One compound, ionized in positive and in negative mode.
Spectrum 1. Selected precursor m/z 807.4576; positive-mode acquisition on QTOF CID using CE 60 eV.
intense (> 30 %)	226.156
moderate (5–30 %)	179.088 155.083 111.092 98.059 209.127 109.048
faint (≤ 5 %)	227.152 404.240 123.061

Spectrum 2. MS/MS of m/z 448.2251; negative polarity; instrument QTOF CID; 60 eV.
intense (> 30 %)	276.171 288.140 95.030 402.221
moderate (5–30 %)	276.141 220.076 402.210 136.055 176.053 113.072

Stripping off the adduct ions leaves 403.2252 from 807.4576 as [2M+H]+, 403.2269 from 448.2251 as [M+HCOO]-.
1. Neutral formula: C22H30FN3O3
2. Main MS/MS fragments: from the [M+HCOO]- precursor, 402.221 C22H29FN3O3-; 288.140 C17H19FNO2-; 276.171 C15H22N3O2-; 276.141 C16H19FNO2-; 95.030 C6H4F-
3. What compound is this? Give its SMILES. O=C(NC1(c2ccc(F)cc2)CCOCC1)C1CCN(C(=O)N2CCCC2)CC1
